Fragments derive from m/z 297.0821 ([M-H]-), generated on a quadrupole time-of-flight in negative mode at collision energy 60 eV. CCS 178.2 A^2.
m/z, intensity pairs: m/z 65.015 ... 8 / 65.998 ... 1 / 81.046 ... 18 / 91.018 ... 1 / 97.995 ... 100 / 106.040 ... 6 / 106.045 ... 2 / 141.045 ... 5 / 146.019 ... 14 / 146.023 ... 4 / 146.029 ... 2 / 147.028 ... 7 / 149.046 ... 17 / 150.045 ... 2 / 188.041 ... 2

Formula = C15H14N4OS
Smiles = Cn1cc(C(=O)Nc2nc(Cc3ccccc3)cs2)cn1
